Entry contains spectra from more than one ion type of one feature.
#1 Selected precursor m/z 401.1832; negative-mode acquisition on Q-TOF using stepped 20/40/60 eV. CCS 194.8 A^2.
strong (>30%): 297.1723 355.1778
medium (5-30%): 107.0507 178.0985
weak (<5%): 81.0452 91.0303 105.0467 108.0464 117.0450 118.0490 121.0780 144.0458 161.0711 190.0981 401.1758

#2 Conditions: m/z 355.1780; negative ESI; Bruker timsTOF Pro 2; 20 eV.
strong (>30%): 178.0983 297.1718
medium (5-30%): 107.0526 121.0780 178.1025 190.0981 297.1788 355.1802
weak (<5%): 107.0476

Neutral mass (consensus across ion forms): 356.1850 from 401.1832 as [M+HCOO]-, 356.1853 from 355.1780 as [M-H]-
- What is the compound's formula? C19H24N4O3
- Assigned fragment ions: from the [M-H]- precursor, 121.0780 C7H9N2-, 107.0526 C7H7O-
- Annotation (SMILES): Cc1ccc(OCC(=O)NCC2CC(=O)N(C)C2c2cnn(C)c2)cc1
